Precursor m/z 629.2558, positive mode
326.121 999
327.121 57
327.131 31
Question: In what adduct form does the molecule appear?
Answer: [2M+Na]+
Question: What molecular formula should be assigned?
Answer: C14H17N5O3
Question: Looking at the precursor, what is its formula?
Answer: C28H34N10NaO6+
Question: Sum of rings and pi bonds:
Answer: 9
Question: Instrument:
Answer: Bruker timsTOF Pro 2
Question: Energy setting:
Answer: 20/40/60 eV combined
Question: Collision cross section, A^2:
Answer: 249.5
